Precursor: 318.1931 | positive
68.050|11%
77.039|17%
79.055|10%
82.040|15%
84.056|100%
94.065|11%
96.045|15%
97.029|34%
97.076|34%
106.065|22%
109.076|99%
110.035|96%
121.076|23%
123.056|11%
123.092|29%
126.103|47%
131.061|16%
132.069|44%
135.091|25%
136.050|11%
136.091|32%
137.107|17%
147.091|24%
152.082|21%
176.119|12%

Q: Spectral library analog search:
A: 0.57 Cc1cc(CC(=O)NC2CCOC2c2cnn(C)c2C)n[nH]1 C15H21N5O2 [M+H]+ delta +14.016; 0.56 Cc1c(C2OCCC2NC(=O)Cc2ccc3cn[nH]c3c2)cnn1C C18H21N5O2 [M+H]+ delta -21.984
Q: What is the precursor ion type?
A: [M+H]+
Q: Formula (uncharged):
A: C16H23N5O2
Q: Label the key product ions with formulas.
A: 110.035 C4H4N3O+, 109.076 C6H9N2+, 84.056 C3H6N3+
Q: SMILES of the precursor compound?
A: Cc1c(C2OCCC2C(=O)Nc2cc(C(C)C)n[nH]2)cnn1C
Q: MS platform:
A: Bruker timsTOF Pro 2
Q: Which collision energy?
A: 60 eV
Q: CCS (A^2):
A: 175.4
